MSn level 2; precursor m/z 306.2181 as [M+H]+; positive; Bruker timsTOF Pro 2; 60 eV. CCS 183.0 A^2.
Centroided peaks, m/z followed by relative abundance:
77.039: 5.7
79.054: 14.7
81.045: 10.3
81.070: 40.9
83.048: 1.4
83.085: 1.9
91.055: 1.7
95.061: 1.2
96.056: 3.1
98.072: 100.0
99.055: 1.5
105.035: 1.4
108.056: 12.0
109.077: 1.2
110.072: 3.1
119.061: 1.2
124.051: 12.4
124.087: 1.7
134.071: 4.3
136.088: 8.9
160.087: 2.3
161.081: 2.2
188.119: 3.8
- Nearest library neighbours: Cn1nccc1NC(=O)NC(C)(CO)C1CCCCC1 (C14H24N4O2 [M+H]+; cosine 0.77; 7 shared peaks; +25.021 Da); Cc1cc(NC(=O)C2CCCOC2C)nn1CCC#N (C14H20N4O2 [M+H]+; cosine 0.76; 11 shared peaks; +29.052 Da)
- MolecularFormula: C17H27N3O2
- Can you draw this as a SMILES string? C1(O)CCC(C(=O)Nc2cc(C)n(C3CCCCC3)n2)CC1
